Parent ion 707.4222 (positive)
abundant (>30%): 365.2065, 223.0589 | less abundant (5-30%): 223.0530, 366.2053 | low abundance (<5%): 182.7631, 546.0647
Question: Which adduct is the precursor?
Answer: [2M+Na]+
Question: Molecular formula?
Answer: C18H26N6O
Question: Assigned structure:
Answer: Cc1ccnc(-n2nccc2NC(=O)N2CCN(C)CC2C(C)C)c1
Question: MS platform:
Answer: Bruker timsTOF Pro 2
Question: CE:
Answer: 40 eV
Question: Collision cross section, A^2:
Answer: 266.7
